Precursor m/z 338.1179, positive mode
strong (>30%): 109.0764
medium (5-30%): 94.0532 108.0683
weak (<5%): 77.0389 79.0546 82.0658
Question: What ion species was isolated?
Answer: [M+H]+
Question: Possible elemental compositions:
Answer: C17H21Cl2N3 (-1.9 ppm), C15H19N3O4S (+3.0 ppm), C14H18F3NO5 (-9.1 ppm); 69 CHNOPSFCl formulas within 10 ppm
Question: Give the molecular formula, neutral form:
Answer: C15H19N3O4S
Question: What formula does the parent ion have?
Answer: C15H20N3O4S+
Question: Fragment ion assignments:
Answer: 109.0764 C6H9N2+, 108.0683 C6H8N2+, 94.0532 C5H6N2+
Question: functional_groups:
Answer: carboxylic acid, sulfonamide, benzene ring, pyrazole
Question: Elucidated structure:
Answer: CCc1cc(CNS(=O)(=O)c2cc(C(=O)O)cc(C)c2C)[nH]n1
Question: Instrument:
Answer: Bruker timsTOF Pro 2
Question: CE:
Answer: 60 eV
